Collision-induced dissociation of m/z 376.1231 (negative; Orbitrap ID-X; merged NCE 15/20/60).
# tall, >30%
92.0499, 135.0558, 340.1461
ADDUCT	[M+Cl]-
NEUTRAL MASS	341.1540
CANDIDATE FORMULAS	C19H20FN3O2 (-0.8 ppm), C14H21ClFN7 (+1.8 ppm), C21H24ClNO (-2.8 ppm); 23 CHNOPSFCl formulas within 5 ppm
FORMULA	C19H20FN3O2
FRAGMENTS	340.1461 C19H19FN3O2-; 135.0558 C7H7N2O-; 92.0499 C6H6N-
GROUPS	amide; urea; benzene ring; pyrrolidine; aryl fluoride
SMILES	c1cc(NC(=O)N2CCCC2Cc2ccc(F)cc2)ccc1C(N)=O
